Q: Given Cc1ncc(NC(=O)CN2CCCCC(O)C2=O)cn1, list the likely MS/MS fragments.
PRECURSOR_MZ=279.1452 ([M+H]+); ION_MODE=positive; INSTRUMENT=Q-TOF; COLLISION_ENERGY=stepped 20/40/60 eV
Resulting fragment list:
| m/z | INTENSITY | label |
| :--- | :--- | :--- |
| 85.0675 | 70 |  |
| 112.1097 | 3 |  |
| 142.0842 | 71 |  |
| 170.0816 | 81 | C8H12NO3+ |
| 279.1488 | 100 |  |
